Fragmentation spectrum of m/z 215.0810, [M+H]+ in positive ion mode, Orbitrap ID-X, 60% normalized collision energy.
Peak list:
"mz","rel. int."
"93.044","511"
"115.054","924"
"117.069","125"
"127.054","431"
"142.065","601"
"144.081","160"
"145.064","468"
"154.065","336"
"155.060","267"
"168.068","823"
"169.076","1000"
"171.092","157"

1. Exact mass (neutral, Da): 214.0742
2. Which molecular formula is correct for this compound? C12H10N2O2
3. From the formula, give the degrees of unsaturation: 9
4. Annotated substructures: carboxylic acid; aniline nitrogen; benzene ring; pyridine
5. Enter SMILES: Nc1c(C(=O)O)ccnc1-c1ccccc1
